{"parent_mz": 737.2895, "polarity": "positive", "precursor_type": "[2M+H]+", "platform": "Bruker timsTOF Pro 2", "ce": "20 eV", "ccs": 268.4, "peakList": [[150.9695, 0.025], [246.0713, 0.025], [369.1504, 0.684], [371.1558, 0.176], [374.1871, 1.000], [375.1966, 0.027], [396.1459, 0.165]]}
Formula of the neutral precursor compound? C20H21ClN4O.
